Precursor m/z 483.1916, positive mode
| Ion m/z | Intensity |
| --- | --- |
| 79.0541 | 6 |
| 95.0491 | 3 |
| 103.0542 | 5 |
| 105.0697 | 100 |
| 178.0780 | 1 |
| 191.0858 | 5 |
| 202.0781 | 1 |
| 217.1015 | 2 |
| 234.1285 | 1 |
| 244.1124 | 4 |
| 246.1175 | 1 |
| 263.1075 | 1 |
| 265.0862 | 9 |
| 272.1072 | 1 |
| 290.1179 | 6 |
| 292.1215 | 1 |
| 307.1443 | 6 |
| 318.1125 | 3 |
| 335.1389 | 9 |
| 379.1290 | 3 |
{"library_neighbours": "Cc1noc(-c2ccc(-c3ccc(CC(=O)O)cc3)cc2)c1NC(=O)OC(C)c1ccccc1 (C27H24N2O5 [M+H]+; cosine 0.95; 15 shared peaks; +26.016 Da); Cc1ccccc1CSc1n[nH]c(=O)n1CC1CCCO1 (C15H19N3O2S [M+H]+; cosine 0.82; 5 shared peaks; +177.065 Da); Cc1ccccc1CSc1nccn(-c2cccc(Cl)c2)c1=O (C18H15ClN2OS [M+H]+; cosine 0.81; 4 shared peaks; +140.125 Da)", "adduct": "[M+H]+", "candidate_formulas": "C29H26N2O5 (+0.3 ppm), C16H33F2N2O10P (+0.5 ppm), C20H36FN2O4PS2 (+1.1 ppm), C19H27ClF4N6O2 (+4.8 ppm); 155 CHNOPSFCl formulas within 5 ppm", "formula": "C29H26N2O5", "fragments": "335.1389 C20H19N2O3+, 307.1443 C19H19N2O2+, 105.0697 C8H9+", "smiles": "Cc1noc(-c2ccc(-c3ccc(C4(C(=O)O)CC4)cc3)cc2)c1NC(=O)OC(C)c1ccccc1", "instrument": "Orbitrap ID-X", "collision_energy": "merged NCE 15/20/30/60"}
